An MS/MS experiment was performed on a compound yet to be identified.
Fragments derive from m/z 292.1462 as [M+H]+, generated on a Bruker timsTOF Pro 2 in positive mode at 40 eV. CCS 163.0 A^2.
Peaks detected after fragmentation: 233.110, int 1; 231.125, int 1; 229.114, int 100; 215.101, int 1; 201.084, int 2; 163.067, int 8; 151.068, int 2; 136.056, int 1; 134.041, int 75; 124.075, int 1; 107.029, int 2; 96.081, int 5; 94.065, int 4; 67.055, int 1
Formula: C15H18FN3O2
Smiles: N#Cc1ccc(F)cc1CN1CCCC(O)(CC(N)=O)C1
